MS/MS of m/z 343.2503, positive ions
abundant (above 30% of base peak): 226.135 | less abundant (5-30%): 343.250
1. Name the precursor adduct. [M+H]+
2. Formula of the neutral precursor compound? C20H30N4O
3. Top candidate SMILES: CC(C)C(CCO)NCc1cn(C2CCCC2)nc1-c1ccccn1
4. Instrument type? Bruker timsTOF Pro 2
5. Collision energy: 20 eV
6. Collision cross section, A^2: 188.7
